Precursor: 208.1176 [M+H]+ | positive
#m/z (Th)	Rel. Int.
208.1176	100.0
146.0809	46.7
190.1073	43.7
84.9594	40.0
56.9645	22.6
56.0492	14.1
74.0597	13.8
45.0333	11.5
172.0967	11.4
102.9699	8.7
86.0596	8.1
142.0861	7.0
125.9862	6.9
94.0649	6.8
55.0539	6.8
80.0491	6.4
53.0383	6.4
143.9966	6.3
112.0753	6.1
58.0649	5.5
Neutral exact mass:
207.1107
Formulas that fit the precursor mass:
C8H17NO5 (-1.7 ppm), C9H18FNOS (+4.9 ppm)
From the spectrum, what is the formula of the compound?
C8H17NO5
Interpreted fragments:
190.1073 C8H16NO4+, 172.0967 C8H14NO3+, 146.0809 C6H12NO3+, 142.0861 C7H12NO2+, 86.0596 C4H8NO+, 74.0597 C3H8NO+, 56.0492 C3H6N+, 45.0333 C2H5O+
Any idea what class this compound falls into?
Organoheterocyclic compounds > Piperidines
NPClassifier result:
Alkaloids > Ornithine alkaloids
Which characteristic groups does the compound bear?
alcohol; tertiary amine; piperidine
Identify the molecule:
Miglitol
Structural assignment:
OCCN1CC(O)C(O)C(O)C1CO
Detected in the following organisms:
Hintonia latiflora
Instrument:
Orbitrap ID-X
Collision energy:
NCE 20/30/60 merged
